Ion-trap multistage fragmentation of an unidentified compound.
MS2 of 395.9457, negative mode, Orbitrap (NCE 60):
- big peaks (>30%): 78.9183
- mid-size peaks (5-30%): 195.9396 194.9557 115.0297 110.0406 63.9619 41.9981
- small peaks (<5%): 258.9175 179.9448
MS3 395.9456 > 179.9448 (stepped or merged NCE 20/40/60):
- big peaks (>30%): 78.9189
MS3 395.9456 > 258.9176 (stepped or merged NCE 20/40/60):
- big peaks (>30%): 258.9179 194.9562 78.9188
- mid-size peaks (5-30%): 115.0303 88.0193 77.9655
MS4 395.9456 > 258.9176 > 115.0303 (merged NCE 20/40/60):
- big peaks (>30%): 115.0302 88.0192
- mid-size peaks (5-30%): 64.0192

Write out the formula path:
C14H8BrFN3O3S- -(C7H5FN2O3S)-> C7H3BrN-
C14H8BrFN3O3S- -(C7H4FNO)-> C7H4BrN2O2S- -(BrHO2S)-> C7H3N2-
Note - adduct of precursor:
[M-H]-
Which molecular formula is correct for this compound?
C14H9BrFN3O3S
Canonical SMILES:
O=C(Cc1ccc(F)cn1)NS(=O)(=O)c1cc(Br)cc(C#N)c1
